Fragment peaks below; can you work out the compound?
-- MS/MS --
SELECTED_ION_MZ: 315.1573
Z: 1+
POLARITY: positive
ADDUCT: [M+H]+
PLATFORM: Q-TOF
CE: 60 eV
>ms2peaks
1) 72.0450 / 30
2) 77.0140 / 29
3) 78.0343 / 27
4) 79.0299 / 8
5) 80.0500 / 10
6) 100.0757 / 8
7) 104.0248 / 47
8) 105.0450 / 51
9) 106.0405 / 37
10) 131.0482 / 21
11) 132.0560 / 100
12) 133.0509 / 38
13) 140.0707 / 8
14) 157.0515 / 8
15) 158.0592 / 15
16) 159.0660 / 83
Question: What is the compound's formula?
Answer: C15H18N6O2
Question: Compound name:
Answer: 1-[1-(5-cyanopyrazin-2-yl)azetidin-3-yl]-N,N-dimethyl-5-oxopyrrolidine-3-carboxamide
Question: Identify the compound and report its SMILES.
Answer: CN(C)C(=O)C1CC(=O)N(C2CN(c3cnc(C#N)cn3)C2)C1
